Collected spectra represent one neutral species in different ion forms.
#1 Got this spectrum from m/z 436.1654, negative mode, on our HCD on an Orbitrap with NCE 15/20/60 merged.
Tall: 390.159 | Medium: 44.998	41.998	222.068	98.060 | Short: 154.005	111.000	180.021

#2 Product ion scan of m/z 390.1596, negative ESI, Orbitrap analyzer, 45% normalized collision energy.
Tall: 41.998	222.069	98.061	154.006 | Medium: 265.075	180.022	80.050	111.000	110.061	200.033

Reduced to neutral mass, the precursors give 391.1672 from 436.1654 as [M+HCOO]-, 391.1669 from 390.1596 as [M-H]-.
Question: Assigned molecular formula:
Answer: C20H26ClN3O3
Question: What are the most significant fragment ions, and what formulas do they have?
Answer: from the [M+HCOO]- precursor, 390.159 C20H25ClN3O3-, 222.068 C12H13ClNO-, 98.060 C5H8NO-, 41.998 CNO-
Question: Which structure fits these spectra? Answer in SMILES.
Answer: CC(C)N1CC(NC(=O)C2CCCN(C(=O)c3ccc(Cl)cc3)C2)CC1=O
